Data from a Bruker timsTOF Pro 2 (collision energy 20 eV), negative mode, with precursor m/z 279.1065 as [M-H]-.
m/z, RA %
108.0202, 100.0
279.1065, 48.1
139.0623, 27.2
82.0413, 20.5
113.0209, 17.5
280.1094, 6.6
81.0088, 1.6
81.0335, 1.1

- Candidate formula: C13H14F2N4O
- Major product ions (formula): 139.0623 C5H7N4O-; 113.0209 C6H3F2-; 108.0202 C4H2N3O-; 82.0413 C3H4N3-
- How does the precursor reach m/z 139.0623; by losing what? C8H6F2
- Unsaturation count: 8
- Proposed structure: CC(c1ccc(F)c(F)c1)N(C)C(=O)Nc1cn[nH]c1
